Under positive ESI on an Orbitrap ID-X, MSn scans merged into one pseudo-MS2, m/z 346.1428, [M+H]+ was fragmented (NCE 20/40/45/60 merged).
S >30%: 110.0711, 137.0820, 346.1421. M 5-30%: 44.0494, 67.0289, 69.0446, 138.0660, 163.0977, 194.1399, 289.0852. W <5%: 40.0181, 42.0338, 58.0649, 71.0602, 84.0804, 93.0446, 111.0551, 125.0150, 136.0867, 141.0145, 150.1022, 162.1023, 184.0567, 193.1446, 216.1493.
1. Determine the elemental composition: C22H19NO3
2. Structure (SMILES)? CCOc1ccccc1NC(=O)c1ccccc1C(=O)c1ccccc1
